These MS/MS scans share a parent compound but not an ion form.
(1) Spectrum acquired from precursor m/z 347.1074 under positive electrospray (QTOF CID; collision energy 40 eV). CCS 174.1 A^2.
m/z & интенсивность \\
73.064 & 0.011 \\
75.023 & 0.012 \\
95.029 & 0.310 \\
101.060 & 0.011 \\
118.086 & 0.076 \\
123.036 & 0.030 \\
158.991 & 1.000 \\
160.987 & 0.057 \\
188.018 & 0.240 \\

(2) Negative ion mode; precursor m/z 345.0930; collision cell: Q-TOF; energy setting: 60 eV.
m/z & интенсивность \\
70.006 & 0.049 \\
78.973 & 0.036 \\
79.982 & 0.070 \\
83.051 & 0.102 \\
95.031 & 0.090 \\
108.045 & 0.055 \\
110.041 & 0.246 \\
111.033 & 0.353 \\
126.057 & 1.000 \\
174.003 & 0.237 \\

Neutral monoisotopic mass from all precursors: 346.1001 from 347.1074 as [M+H]+, 346.1003 from 345.0930 as [M-H]-.
Question: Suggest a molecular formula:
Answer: C14H19FN2O5S
Question: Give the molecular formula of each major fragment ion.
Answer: from the [M-H]- precursor, 174.003 C6H5FNO2S-, 126.057 C6H8NO2-, 111.033 C5H5NO2-, 95.031 C6H4F-, 83.051 C5H7O-
Question: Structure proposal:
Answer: COC(=O)C(C)(C)NC(=O)CCNS(=O)(=O)c1ccc(F)cc1
Question: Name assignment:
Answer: methyl 2-[3-(4-fluorobenzenesulfonamido)propanamido]-2-methylpropanoate
